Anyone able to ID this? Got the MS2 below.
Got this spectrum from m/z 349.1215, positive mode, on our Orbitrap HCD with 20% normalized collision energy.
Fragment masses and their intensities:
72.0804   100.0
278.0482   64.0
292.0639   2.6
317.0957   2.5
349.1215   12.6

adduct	[M+H]+
formula	C17H20N2O4S
smiles	COC(=O)c1c(NC(=O)c2ccco2)sc2c1CCN(C(C)C)C2
